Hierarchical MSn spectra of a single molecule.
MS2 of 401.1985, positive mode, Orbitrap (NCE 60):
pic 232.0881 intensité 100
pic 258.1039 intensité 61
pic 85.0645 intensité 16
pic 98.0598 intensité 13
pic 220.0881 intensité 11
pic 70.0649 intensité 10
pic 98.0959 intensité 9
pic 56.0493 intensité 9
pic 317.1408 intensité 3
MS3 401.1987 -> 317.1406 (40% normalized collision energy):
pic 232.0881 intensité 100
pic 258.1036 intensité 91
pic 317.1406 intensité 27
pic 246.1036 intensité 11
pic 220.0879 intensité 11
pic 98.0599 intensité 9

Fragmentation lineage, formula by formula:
C21H26FN4O3+ -(C5H8O)-> C16H18FN4O2+
Ion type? [M+H]+
Proposed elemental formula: C21H25FN4O3
Identify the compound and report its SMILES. COc1ccc(-c2ncnc(N3CC(N(C)C(=O)C4CCCCO4)C3)c2F)cc1
